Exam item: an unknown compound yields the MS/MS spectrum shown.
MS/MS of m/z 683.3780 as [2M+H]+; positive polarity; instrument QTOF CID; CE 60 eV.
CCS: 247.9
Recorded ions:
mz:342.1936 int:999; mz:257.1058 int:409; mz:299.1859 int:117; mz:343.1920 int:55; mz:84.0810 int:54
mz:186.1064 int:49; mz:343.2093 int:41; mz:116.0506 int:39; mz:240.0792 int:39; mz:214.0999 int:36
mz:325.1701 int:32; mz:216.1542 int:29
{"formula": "C18H23N5O2", "smiles": "NC(=O)NC1(c2nc(-c3cccc(CN4CCCCC4)c3)no2)CC1"}
